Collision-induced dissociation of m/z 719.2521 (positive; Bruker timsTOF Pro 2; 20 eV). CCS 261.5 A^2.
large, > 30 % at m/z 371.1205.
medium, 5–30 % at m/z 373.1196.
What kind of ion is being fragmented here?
[2M+Na]+
What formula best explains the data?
C18H21FN2O2S
